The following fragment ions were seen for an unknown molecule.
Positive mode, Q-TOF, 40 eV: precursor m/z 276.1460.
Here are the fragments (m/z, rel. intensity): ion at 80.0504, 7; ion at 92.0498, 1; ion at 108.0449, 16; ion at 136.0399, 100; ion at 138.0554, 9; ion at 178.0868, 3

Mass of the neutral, [M+H]+ basis: 276.1460 - 1.0073 = 275.1387 Da
Formula: C13H17N5O2, +1.8 ppm, RDBE 8 (one of 11 candidates at 10 ppm).
Annotated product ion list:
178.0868 C10H12NO2+, loss of C3H6N4
138.0554 C7H8NO2+, loss of C6H10N4
136.0399 C7H6NO2+, loss of C6H12N4
108.0449 C6H6NO+, loss of C7H12N4O
80.0504 C5H6N+, loss of C8H12N4O2
Proposed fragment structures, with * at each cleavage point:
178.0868 *C(=O)c1ccc(C)nc1OCCC
138.0554 *Oc1nc(C)ccc1C(*)=O
136.0399 *Oc1nc(C)ccc1C(*)=O
108.0449 *Oc1nc(C)ccc1*
Pretty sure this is CCCOc1nc(C)ccc1C(=O)NCc1nnc[nH]1 - formula checks out as C13H17N5O2.
